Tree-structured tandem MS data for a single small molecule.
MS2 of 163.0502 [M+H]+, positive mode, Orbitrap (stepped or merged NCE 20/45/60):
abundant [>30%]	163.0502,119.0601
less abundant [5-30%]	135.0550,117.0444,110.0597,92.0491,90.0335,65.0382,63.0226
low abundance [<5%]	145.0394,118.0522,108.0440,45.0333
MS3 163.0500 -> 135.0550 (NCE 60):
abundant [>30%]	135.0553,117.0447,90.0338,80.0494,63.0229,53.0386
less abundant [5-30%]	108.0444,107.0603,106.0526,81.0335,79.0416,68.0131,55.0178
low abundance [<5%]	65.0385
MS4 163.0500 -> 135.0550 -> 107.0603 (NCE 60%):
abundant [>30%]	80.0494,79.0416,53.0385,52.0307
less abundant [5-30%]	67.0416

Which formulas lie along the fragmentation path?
C8H7N2O2+ -(CO)-> C7H7N2O+ -(CO)-> C6H7N2+
1. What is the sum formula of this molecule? C8H6N2O2
2. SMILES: O=C(O)c1cnc2[nH]ccc2c1
